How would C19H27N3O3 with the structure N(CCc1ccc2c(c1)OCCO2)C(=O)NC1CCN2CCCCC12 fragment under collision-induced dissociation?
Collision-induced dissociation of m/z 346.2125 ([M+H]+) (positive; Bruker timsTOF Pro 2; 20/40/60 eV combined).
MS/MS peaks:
strong (>30%): 124.1130 [C8H14N+] 141.1395 [C8H17N2+] 346.2131 [C19H28N3O3+]
medium (5-30%): 96.0813 [C6H10N+] 139.0875 [C7H11N2O+] 163.0762 [C10H11O2+] 167.1186 [C9H15N2O+]
weak (<5%): 122.0972 [C8H12N+]
Collision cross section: 179.4
